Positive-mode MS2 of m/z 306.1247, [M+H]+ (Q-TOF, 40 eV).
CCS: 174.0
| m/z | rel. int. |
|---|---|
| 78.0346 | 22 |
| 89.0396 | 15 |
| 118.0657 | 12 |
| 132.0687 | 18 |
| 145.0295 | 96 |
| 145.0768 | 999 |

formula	C18H15N3O2
precursor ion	C18H16N3O2+
fragments	145.0768 C9H9N2+, 145.0295 C9H5O2+
rdbe	13
groups	amide, benzene ring, pyridine, furan, imidazole
smiles	c1(C(=O)NCCc2cn3ccccc3n2)cc2ccccc2o1
